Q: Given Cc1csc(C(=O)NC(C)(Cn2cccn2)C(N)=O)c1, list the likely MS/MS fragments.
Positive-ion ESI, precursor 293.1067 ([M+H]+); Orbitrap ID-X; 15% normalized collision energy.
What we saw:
major (30-100%) at m/z 248.085 [C12H14N3OS+], 276.080 [C13H14N3O2S+].
moderate (5-30%) at m/z 125.006 [C6H5OS+], 180.048 [C9H10NOS+], 225.069 [C10H13N2O2S+], 293.107 [C13H17N4O2S+].
